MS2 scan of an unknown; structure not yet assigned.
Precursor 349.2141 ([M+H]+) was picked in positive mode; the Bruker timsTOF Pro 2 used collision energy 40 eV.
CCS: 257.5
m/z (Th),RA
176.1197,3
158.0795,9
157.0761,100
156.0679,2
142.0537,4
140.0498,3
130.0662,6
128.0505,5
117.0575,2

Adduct [M+H]+ -> M = 349.2141 - 1.0073 = 348.2068 Da
Exam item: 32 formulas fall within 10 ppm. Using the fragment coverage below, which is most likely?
C17H25FN6O -1.6 ppm, 93%
C20H24N6 +1.7 ppm, 93%
C19H29ClN4 -3.6 ppm, 91%
C17H28N6S -8.0 ppm, 93%
Rather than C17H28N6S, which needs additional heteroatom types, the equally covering C20H24N6 is selected (+1.7 ppm, RDBE 12).
Major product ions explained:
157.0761 C10H9N2+, loss of C10H16N4
142.0537 C9H6N2+, loss of C11H19N4
128.0505 C9H6N+, loss of C11H19N5
Annotated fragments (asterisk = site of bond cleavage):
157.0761 *Cc1cnn(-c2ccccc2)c1
142.0537 *c1cnn(-c2ccccc2)c1
Which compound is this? 1-(6-methylpyridazin-3-yl)-N-[(1-phenyl-1H-pyrazol-4-yl)methyl]piperidin-3-amine, C20H24N6, SMILES Cc1ccc(N2CCCC(NCc3cnn(-c4ccccc4)c3)C2)nn1.
